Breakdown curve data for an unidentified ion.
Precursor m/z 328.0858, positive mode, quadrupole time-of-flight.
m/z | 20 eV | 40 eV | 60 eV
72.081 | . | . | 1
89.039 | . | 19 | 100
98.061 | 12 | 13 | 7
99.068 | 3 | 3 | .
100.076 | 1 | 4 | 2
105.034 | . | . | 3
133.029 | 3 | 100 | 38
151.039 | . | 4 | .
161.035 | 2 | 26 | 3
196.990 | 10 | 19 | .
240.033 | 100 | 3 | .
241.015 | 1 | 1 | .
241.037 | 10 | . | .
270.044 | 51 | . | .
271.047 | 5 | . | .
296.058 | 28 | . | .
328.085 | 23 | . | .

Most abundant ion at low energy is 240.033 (C10H10NO4S+); at high energy it is 89.039 (C7H5+).
1. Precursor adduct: [M+H]+
2. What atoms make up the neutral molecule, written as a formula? C14H17NO6S
3. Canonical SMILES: COCC1CN(S(=O)(=O)c2ccc3c(c2)C(=O)OC3)CCO1
